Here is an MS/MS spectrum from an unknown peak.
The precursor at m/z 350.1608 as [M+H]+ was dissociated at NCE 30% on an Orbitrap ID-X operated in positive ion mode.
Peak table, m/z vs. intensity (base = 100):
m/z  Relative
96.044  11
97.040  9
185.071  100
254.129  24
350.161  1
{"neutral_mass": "349.1539", "formula": "C19H19N5O2", "groups": "amide; benzene ring; pyrrolidine; pyrazole; pyrimidine", "smiles": "Cn1nc(-c2ccccc2)cc1C(=O)N1CCC(Oc2ccncn2)C1"}
